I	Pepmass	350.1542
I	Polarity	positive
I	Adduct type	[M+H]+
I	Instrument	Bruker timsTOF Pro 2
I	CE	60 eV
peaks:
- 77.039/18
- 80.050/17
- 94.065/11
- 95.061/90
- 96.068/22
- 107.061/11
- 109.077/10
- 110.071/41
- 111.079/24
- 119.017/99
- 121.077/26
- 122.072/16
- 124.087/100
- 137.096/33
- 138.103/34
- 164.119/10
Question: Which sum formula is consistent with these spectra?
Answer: C17H23N3O3S
Question: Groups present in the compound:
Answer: aniline nitrogen, benzene ring, pyrazole
Question: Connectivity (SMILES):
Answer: Cc1nn(C2CCS(=O)(=O)C2)c(C)c1NCCOc1ccccc1
